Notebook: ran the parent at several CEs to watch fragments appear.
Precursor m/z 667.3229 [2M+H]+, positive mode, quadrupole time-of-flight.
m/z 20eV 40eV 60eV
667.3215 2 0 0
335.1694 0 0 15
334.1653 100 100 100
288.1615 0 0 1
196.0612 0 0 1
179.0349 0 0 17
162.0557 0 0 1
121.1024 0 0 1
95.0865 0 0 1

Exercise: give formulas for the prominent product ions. 334.1653 C18H24NO5+; 179.0349 C9H7O4+
Provide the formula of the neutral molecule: C18H23NO5
Structure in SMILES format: C1(C)N(C(=O)c2cccc(OCC(=O)O)c2)CCC12CCOCC2
